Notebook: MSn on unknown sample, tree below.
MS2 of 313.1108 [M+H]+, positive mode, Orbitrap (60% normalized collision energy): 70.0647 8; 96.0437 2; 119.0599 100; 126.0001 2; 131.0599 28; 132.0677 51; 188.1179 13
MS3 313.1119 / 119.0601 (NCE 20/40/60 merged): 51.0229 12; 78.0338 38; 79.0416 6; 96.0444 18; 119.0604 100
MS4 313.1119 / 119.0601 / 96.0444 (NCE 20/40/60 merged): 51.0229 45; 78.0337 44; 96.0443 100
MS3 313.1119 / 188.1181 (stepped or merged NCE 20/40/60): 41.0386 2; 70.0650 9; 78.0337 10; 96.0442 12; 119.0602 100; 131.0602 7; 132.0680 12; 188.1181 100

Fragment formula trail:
C16H17N4OS+, minus C9H10N2OS gives C7H7N2+
C16H17N4OS+, minus C5H3NOS gives C11H14N3+
Q: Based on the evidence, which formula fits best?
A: C16H16N4OS
Q: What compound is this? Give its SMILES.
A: O=C(Nc1cccs1)N(Cc1cnc2ccccn12)C1CC1
